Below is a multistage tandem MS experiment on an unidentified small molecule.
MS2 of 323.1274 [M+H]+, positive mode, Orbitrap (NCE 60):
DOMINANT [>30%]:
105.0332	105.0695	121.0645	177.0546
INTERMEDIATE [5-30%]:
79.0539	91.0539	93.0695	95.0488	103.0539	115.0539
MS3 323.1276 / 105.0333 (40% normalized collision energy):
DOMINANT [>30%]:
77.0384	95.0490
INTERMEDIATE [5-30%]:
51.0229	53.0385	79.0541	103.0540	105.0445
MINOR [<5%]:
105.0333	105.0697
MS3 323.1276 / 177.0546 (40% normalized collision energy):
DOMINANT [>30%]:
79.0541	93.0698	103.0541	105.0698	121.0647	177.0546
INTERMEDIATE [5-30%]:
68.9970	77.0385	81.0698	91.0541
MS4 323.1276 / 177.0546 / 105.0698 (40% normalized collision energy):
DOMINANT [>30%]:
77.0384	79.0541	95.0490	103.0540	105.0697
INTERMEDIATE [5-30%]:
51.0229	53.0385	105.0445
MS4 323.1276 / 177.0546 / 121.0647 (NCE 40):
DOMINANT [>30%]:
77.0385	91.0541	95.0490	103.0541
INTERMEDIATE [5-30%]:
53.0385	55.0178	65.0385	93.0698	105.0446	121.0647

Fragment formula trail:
C20H19O4+, minus C13H14O3 gives C7H5O+
C20H19O4+, minus C10H10O gives C10H9O3+, minus C2O3 gives C8H9+
C20H19O4+, minus C10H10O gives C10H9O3+, minus C2O2 gives C8H9O+
1. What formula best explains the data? C20H18O4
2. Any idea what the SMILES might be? CCC(Oc1ccc2c(C)cc(=O)oc2c1)C(=O)c1ccccc1
